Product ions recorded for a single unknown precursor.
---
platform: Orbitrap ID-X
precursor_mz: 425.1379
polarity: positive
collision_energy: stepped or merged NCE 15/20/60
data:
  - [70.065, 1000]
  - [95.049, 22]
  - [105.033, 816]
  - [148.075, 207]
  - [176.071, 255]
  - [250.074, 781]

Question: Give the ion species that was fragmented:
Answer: [M+H]+
Question: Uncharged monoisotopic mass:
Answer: 424.1302
Question: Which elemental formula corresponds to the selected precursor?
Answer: C22H22ClN4O3+
Question: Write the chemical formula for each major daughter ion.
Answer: 250.074 C12H13ClN3O+; 105.033 C7H5O+; 70.065 C4H8N+
Question: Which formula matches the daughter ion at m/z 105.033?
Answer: C7H5O+
Question: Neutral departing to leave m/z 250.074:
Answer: C10H9NO2
Question: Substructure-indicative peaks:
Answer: 105.033 = benzoyl; 70.065 = pyrrolinium (proline/pyrrolidine immonium)
Question: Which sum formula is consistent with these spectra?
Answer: C22H21ClN4O3
Question: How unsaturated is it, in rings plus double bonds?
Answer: 14
Question: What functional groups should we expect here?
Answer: amide, benzene ring, pyrrolidine, aryl chloride
Question: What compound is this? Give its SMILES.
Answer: c1cccc(C(=O)NC(C)C(=O)N2CCCC2c2nc(-c3cccc(Cl)c3)no2)c1
Question: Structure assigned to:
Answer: N-(1-{2-[3-(3-CHLOROPHENYL)-1,2,4-OXADIAZOL-5-YL]PYRROLIDIN-1-YL}-1-OXOPROPAN-2-YL)BENZAMIDE
